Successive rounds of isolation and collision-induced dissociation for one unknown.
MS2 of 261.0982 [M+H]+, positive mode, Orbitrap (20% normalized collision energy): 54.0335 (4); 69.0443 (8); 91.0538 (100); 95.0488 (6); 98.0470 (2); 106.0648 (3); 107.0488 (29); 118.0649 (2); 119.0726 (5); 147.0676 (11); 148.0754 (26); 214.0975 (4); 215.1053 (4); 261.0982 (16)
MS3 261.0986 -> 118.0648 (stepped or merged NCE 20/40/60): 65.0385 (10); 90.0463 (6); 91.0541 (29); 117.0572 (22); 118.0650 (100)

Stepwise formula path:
C12H13N4O3+ -(C4H5N3O3)-> C8H8N+
Formula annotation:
C12H12N4O3
What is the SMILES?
c1cn(CC(=O)NCc2ccccc2)c([N+](=O)[O-])n1
Identify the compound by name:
Benznidazole
